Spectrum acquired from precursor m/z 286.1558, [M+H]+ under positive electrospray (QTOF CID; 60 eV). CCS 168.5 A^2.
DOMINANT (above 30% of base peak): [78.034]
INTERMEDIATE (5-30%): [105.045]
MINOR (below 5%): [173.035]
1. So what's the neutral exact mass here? 285.1477
2. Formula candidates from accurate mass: C7H21FN7O2P (+2.4 ppm), C16H19N3O2 (+2.8 ppm), C11H17F2N7 (-9.9 ppm); 21 CHNOPSFCl formulas within 10 ppm
3. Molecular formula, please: C16H19N3O2
4. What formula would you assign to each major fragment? 173.035 C9H5N2O2+; 78.034 C5H4N+
5. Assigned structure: c1(=O)c(C(=O)NCC2CCCCC2)cnc2ccccn12
